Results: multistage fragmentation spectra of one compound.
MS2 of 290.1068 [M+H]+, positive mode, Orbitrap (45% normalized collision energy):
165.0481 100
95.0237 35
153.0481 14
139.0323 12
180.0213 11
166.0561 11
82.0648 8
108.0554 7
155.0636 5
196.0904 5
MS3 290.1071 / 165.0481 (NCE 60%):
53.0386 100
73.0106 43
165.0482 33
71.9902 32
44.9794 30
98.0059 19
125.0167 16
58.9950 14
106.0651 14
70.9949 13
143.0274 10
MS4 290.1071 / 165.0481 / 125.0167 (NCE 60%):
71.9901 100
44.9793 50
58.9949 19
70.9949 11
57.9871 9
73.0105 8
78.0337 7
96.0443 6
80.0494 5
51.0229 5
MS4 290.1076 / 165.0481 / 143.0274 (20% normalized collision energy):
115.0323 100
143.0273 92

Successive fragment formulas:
C13H16N5OS+, minus C5H7N3O gives C8H9N2S+, minus C3H4 gives C5H5N2S+
Q: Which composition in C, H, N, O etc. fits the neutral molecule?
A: C13H15N5OS
Q: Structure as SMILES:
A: Cc1cn2c(CN(C)C(=O)c3cn[nH]c3)c(C)nc2s1
